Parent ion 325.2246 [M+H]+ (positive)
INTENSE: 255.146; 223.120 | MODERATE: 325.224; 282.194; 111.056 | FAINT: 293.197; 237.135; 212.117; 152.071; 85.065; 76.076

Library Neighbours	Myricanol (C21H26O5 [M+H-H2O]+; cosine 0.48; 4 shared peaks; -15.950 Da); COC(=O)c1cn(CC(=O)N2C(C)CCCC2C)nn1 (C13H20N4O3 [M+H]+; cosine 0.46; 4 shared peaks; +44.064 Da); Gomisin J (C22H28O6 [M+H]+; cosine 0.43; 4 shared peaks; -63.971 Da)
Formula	C16H28N4O3
Fragments	293.197 C15H25N4O2+; 255.146 C11H19N4O3+; 223.120 C10H15N4O2+
Groups	amide, methoxy
Smiles	CCC(CC)N(CCOC)C(=O)c1cn(C2CCOCC2)nn1
Instrument	Bruker timsTOF Pro 2
Collision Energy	20 eV
